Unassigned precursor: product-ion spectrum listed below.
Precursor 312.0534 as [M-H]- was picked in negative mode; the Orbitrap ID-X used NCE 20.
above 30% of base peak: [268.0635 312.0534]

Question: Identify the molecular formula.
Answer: C16H12ClN3O2
Question: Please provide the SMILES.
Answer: Nc1c(-c2ccc(Cl)cc2)cnn1-c1ccc(C(=O)O)cc1
